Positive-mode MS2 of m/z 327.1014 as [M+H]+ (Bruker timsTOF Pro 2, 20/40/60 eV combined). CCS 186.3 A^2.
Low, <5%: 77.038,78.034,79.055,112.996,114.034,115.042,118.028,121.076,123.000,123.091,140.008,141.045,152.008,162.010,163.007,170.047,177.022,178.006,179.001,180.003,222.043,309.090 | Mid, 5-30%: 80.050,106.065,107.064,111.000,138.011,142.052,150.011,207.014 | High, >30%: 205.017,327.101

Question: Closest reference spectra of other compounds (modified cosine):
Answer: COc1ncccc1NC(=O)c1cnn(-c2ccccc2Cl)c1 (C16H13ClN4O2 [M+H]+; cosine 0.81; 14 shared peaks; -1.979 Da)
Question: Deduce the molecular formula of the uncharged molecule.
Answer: C17H15ClN4O
Question: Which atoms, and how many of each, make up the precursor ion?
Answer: C17H16ClN4O+
Question: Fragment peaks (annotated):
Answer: 205.017 C10H6ClN2O+, 142.052 C9H6N2+, 111.000 C6H4Cl+, 106.065 C7H8N+, 80.050 C5H6N+
Question: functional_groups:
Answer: amide; benzene ring; pyridine; pyrazole; aryl chloride
Question: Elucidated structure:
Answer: CC(NC(=O)c1cnn(-c2ccccc2Cl)c1)c1cccnc1
Question: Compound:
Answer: 1-(2-chlorophenyl)-N-[1-(pyridin-3-yl)ethyl]-1H-pyrazole-4-carboxamide
